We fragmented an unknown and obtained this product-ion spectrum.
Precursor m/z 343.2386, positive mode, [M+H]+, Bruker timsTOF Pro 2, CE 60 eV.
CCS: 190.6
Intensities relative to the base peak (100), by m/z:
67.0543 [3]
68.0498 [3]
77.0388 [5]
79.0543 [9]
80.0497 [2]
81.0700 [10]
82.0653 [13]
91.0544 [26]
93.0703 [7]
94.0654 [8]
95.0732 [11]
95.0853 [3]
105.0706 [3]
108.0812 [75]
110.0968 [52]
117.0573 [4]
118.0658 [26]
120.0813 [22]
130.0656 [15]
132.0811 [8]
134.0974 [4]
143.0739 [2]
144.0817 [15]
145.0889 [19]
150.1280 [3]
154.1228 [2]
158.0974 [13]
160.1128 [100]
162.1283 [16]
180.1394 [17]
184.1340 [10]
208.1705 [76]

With [M+H]+ as the ion type, we get M = 343.2386 - 1.0073 = 342.2313.
Entry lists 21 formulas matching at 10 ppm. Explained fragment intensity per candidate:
C14H30N8S -0.3 ppm, 89%
C21H30N2O2 +1.7 ppm, 100%
C14H27FN8O +6.2 ppm, 93%
C17H26N8 +9.6 ppm, 95%
Discriminating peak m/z 180.1394: C21H30N2O2 explains as C11H18NO+; C17H26N8 has no candidate.
Formula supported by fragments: C21H30N2O2, +1.7 ppm, RDBE 8.
Main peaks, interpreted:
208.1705 C13H22NO+, loss of C8H9NO
160.1128 C11H14N+, loss of C10H17NO2
120.0813 C8H10N+, loss of C13H21NO2
118.0658 C8H8N+, loss of C13H23NO2
110.0968 C7H12N+, loss of C14H19NO2
108.0812 C7H10N+, loss of C14H21NO2
91.0544 C7H7+, loss of C14H24N2O2
Fragment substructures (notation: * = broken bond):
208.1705 *CCCC(*)N1CCC2(CCOCC2)CC1
120.0813 *CN(*)c1ccc(C)cc1
118.0658 *CN(*)c1ccc(C)cc1
108.0812 *N(*)c1ccc(C)cc1
These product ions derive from c1cc(N2CCCC(N3CCC4(CCOCC4)CC3)C2=O)ccc1C, molecular formula C21H30N2O2.
Some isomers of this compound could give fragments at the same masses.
